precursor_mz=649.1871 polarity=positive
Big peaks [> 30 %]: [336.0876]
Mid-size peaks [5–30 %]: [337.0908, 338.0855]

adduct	[2M+Na]+
formula	C14H19NO5S
fragments	336.0876 C14H19NNaO5S+
instrument	Bruker timsTOF Pro 2
collision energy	40 eV
ccs	249.2
